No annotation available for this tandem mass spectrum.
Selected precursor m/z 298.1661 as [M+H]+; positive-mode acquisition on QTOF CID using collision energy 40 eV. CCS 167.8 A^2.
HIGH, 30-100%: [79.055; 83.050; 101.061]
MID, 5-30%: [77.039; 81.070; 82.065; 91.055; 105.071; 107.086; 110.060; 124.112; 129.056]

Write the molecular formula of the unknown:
C15H23NO5
Elucidated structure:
C(=O)(NCC1CCC(C2CC2)O1)C1CC(C)C(C(=O)O)O1
